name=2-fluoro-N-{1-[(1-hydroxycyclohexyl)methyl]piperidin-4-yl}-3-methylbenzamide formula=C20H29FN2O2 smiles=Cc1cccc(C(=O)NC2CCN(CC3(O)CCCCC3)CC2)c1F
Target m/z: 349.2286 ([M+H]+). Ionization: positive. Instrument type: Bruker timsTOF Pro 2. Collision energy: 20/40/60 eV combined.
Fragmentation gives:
tall:
137.040,331.218,349.230
medium:
95.086,109.045,178.160,206.098,220.114
CCS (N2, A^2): 186.6
